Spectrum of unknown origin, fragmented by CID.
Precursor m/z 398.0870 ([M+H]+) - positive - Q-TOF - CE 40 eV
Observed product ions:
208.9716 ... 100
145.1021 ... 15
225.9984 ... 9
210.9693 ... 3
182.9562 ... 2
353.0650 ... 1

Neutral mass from [M+H]+: 398.0870 - 1.0073 = 397.0797 Da.
Allowing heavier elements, C20H20BrN3O fits at +1.9 ppm (RDBE 12).
Key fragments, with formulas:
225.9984 C8H9BrN3+, loss of C12H12O
208.9716 C8H6BrN2+, loss of C12H15NO
145.1021 C11H13+, loss of C9H8BrN3O
Fragment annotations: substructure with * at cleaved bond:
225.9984 *NCc1cn2cc(Br)ccc2n1
208.9716 *Cc1cn2cc(Br)ccc2n1
145.1021 *Cc1ccc2c(c1)CCCC2
Identified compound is N-({6-bromoimidazo[1,2-a]pyridin-2-yl}methyl)-2-(5,6,7,8-tetrahydronaphthalen-2-yl)acetamide; C20H20BrN3O; O=C(Cc1ccc2c(c1)CCCC2)NCc1cn2cc(Br)ccc2n1
